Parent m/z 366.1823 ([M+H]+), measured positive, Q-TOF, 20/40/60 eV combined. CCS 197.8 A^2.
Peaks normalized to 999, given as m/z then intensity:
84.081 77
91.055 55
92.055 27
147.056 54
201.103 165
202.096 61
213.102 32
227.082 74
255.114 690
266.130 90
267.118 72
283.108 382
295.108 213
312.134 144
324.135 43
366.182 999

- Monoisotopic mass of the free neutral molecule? 365.1739
- Possible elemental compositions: C21H23N3O3 (+3.0 ppm), C16H29FNO5P (-4.7 ppm), C14H20FN9O2 (+7.2 ppm); 53 CHNOPSFCl formulas within 10 ppm
- So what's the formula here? C21H23N3O3
- What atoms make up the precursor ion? C21H24N3O3+
- Fragment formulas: 312.134 C17H18N3O3+; 295.108 C17H15N2O3+; 283.108 C16H15N2O3+; 255.114 C15H15N2O2+; 201.103 C12H13N2O+
- What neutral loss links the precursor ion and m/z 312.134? C4H6
- Give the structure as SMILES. Cc1ccc(Oc2ccc(NC(=O)C3CC(=O)N(CC4CC4)C3)cn2)cc1
